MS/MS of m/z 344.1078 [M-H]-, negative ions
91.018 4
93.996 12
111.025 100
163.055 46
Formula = C14H20FN3O4S
Precursor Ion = C14H19FN3O4S-
Smiles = CS(=O)(=O)N1CCN(C(=O)NCCOc2ccc(F)cc2)CC1
Instrument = Bruker timsTOF Pro 2
Collision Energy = stepped 20/40/60 eV
Ccs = 181.5
